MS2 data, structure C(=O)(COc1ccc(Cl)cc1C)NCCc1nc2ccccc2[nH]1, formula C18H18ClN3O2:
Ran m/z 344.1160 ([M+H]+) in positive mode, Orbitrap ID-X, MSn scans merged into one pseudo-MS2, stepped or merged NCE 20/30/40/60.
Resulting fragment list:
65.0385 (486), 92.0494 (390), 118.0524 (71), 143.0603 (93), 144.0680 (184), 145.0758 (999), 203.1052 (72), 344.1156 (539)
